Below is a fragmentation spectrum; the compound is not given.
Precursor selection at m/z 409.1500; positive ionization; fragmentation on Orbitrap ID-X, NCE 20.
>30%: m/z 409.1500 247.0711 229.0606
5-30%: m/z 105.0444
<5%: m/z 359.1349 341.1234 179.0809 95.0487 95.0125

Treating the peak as [M+H]+ leaves a neutral of 409.1500 - 1.0073 = 408.1427 Da.
Mass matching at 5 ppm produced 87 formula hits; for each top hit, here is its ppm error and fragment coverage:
C16H21ClN8O3 +0.5 ppm, 99%
C11H18F2N10O5 -0.6 ppm, 100%
C19H22F2N4O2S -1.1 ppm, 100%
C21H20N4O5 -1.6 ppm, 100%
Fragment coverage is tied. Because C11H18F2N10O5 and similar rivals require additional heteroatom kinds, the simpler C21H20N4O5 is chosen (-1.6 ppm; RDBE 14).
Formulas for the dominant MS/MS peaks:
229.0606 C12H9N2O3+, loss of C9H12N2O2
105.0444 C6H5N2+, loss of C15H16N2O5
The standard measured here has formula C21H20N4O5 and structure COc1cc(=O)n(-c2ccccc2)nc1C(=O)N1CCN(C(=O)c2ccco2)CC1.
